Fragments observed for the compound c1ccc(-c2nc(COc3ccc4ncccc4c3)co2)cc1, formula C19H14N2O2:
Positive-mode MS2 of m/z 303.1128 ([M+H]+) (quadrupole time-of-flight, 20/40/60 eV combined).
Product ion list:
77.0387   16 [C6H5+]; 103.0548   100; 105.0340   4; 130.0657   16 [C9H8N+]
146.0609   15 [C9H8NO+]; 154.0660   3; 158.0607   15 [C10H8NO+]; 170.0609   7
172.0761   7; 182.0606   5; 200.0713   14; 303.1137   74 [C19H15N2O2+]
Ion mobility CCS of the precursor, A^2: 174.5
